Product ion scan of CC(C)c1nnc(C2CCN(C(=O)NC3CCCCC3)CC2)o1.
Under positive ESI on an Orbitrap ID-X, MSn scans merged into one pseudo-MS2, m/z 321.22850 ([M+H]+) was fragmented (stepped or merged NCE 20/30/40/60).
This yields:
#MZ | Int.
41.03858 | 2
42.03380 | 4
55.05415 | 11
56.04937 | 21
67.05410 | 7
69.00824 | 5
69.06973 | 3
80.04932 | 6
82.06498 | 8
84.08062 | 13
109.07589 | 17
110.05990 | 5
111.05517 | 10
140.08171 | 4
152.08176 | 3
179.11791 | 3
194.12874 | 9
196.14439 | 100
222.12378 | 33
321.22809 | 12
